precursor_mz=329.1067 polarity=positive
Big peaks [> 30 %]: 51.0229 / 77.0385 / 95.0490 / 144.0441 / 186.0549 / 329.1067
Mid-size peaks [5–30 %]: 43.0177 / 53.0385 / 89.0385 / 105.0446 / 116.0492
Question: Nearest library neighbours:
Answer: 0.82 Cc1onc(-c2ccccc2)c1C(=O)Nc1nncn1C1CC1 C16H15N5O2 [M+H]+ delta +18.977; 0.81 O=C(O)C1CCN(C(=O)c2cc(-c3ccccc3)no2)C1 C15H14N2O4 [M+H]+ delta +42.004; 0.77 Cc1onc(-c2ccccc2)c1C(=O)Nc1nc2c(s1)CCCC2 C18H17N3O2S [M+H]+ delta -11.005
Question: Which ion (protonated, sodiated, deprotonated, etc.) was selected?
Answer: [M+H]+
Question: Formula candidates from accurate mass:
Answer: C16H16N4O2S (+0.1 ppm), C13H20ClF3N2S (+2.0 ppm), C11H19F3N4S2 (-2.7 ppm), C13H17FN4O3S (-3.4 ppm); 35 CHNOPSFCl formulas within 5 ppm
Question: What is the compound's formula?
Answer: C16H16N4O2S
Question: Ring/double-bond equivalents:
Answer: 11
Question: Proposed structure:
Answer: Cc1onc(-c2ccccc2)c1C(=O)Nc1nnc(C(C)C)s1
Question: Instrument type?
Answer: Orbitrap ID-X, MSn scans merged into one pseudo-MS2
Question: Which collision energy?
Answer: merged NCE 20/30/40/60
